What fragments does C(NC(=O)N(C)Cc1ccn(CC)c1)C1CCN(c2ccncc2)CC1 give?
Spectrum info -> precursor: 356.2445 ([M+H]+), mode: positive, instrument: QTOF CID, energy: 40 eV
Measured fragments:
218.130   100, 108.081   20, 175.124   5
